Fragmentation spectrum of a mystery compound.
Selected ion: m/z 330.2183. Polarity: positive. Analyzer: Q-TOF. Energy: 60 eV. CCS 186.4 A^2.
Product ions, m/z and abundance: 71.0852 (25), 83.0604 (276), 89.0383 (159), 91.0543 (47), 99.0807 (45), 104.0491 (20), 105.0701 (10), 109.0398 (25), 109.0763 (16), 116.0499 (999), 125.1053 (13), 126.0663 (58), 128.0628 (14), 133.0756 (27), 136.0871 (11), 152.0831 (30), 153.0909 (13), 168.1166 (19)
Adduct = [M+H]+
Neutral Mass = 329.2103
Precursor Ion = C19H28N3O2+
Fragments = 116.0499 C8H6N+; 99.0807 C6H11O+; 91.0543 C7H7+; 89.0383 C7H5+; 83.0604 C4H7N2+
Formula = C19H27N3O2
Rdbe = 8
Groups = amide; nitrile; benzene ring
Smiles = CC(C)N(Cc1ccc(C#N)cc1)C(=O)CNC(=O)CC(C)(C)C
